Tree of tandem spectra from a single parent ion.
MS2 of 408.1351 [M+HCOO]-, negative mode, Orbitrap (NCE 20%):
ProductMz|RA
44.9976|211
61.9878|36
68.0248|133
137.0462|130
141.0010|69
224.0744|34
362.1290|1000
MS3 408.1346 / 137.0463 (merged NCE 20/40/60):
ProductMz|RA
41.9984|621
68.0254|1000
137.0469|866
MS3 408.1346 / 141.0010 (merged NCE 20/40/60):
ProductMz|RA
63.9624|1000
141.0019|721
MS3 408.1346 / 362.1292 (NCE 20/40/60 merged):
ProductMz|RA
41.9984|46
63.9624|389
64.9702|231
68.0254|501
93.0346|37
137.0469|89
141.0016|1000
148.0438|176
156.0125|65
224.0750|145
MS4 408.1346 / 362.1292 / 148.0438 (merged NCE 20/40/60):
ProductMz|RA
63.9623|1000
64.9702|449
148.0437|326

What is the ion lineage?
C17H22N5O5S-, minus C12H17NO4S gives C5H5N4O-
C17H22N5O5S-, minus C11H17N5O3 gives C6H5O2S-
C17H22N5O5S-, minus CH2O2 gives C16H20N5O3S-, minus C11H10N4O gives C5H10NO2S-
Q: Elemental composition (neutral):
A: C16H21N5O3S
Q: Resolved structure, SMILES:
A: O=C(NCCn1cncn1)c1ccccc1S(=O)(=O)N1CCCCC1
